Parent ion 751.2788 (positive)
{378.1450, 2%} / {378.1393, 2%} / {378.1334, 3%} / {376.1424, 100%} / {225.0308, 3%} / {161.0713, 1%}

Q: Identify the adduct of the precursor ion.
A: [2M+H]+
Q: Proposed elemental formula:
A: C17H21N5O3S
Q: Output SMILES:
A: Cn1c(=O)n(C)c2cc(S(=O)(=O)NCC3CCn4ccnc4C3)ccc21
Q: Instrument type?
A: Bruker timsTOF Pro 2
Q: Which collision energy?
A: stepped 20/40/60 eV
Q: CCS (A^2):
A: 273.6
